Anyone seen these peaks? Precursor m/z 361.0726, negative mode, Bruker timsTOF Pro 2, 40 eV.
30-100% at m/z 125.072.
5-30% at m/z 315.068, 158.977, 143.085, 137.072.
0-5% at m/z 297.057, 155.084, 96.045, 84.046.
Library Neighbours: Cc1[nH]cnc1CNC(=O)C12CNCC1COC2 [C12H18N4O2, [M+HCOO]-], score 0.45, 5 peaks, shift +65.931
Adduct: [M+HCOO]-
Formula: C14H18Cl2N2O2
Neutral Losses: CH2O2 (formic acid from the adduct) to 315.068
Smiles: NC(=O)CCCNC(=O)CCCc1ccc(Cl)c(Cl)c1
